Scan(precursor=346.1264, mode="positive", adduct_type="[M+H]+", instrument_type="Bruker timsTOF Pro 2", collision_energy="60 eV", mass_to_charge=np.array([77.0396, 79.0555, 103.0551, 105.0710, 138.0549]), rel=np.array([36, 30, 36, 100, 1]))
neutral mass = 345.1188
formula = C16H18F3NO4
rdbe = 7
smiles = O=C(O)C1CN(C(=O)COCCc2ccccc2)CC1C(F)(F)F
name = (3S,4S)-1-[2-(2-phenylethoxy)acetyl]-4-(trifluoromethyl)pyrrolidine-3-carboxylic acid
